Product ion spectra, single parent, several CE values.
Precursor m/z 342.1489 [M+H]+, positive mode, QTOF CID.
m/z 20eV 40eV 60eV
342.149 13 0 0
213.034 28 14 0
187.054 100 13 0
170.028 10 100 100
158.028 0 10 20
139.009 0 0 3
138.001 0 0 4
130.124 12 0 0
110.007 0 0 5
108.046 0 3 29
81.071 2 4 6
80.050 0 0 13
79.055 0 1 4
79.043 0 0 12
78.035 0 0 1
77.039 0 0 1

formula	C15H23N3O4S
smiles	COCC1(CNC(=O)NCc2ncccc2S(C)(=O)=O)CCC1
name	1-[(3-methanesulfonylpyridin-2-yl)methyl]-3-{[1-(methoxymethyl)cyclobutyl]methyl}urea
